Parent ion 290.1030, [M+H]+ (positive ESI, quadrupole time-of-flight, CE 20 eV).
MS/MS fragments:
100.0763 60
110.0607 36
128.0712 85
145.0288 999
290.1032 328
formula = C15H15NO5
smiles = O=C(O)C1(O)CCN(C(=O)c2coc3ccccc23)CC1
